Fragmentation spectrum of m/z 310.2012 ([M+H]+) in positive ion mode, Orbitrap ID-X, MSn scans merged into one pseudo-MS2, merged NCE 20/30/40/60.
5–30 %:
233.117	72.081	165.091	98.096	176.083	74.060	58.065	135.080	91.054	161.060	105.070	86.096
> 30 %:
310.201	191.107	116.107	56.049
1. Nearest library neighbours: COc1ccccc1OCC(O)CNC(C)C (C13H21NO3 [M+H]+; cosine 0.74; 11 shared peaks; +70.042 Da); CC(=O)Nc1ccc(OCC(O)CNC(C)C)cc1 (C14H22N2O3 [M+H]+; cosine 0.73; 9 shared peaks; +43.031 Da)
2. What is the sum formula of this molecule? C17H27NO4
3. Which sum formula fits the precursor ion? C17H28NO4+
4. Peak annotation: 233.117 C14H17O3+, 191.107 C12H15O2+, 176.083 C11H12O2+, 165.091 C10H13O2+, 116.107 C6H14NO+, 98.096 C6H12N+, 72.081 C4H10N+, 56.049 C3H6N+
5. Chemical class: Benzenoids > Phenol esters
6. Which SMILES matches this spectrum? CC(=O)Oc1c(C)cc(OCC(O)CNC(C)C)c(C)c1C
7. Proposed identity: Metipranolol
